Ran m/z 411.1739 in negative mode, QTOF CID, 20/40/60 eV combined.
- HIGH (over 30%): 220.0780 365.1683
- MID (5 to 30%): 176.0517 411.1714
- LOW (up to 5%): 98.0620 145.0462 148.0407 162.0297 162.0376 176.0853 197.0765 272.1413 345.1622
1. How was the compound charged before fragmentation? [M+HCOO]-
2. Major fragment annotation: 365.1683 C19H23F2N2O3-, 345.1622 C19H22FN2O3-, 220.0780 C12H11FNO2-, 176.0517 C10H7FNO-, 145.0462 C10H6F-
3. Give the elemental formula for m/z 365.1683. C19H23F2N2O3-
4. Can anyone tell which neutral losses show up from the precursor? CH2O2 (formic acid from the adduct) to 365.1683
5. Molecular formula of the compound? C19H24F2N2O3
6. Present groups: amide, benzene ring, piperidine, aryl fluoride
7. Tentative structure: CNC(=O)C1CCN(C(=O)C2(c3ccc(F)cc3F)CCOCC2)CC1
